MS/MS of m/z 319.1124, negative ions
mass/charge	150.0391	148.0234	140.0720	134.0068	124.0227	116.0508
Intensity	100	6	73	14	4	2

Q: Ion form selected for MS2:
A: [M-H]-
Q: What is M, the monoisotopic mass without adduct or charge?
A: 320.1195
Q: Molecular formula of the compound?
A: C16H20N2O3S
Q: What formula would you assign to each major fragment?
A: 150.0391 C8H8NS-, 148.0234 C8H6NS-, 140.0720 C7H10NO2-, 134.0068 C7H4NS-, 124.0227 C6H6NS-
Q: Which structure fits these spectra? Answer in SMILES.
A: C1C(C(=O)O)CCCN1CC(=O)N1CCSc2ccccc21
Q: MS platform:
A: Bruker timsTOF Pro 2
Q: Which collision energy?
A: 40 eV
Q: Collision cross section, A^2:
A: 173.9
